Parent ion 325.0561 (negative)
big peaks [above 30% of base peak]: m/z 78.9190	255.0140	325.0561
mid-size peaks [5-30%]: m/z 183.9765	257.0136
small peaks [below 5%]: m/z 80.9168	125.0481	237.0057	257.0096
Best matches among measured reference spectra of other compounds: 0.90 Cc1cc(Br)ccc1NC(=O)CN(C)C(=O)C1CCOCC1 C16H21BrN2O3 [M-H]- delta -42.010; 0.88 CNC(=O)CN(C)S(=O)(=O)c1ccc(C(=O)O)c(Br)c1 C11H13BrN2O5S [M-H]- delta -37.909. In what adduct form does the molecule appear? [M-H]-. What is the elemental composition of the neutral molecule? C14H19BrN2O2. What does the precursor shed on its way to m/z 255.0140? C4H6O. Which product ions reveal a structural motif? 78.9190 = bromide. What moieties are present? amide; benzene ring; aryl bromide. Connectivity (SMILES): C(=O)(CN(C)C(=O)C(C)C)Nc1ccc(Br)cc1C. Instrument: Bruker timsTOF Pro 2. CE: stepped 20/40/60 eV. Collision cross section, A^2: 171.3.
